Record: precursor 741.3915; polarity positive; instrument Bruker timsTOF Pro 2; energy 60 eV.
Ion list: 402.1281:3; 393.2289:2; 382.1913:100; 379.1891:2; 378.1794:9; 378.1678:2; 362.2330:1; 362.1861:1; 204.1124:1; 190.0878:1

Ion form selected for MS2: [2M+Na]+. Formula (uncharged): C20H26FN3O2. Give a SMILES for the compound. Cn1cc(C(=O)NC2(c3cccc(F)c3)CCOCC2)c(C(C)(C)C)n1.
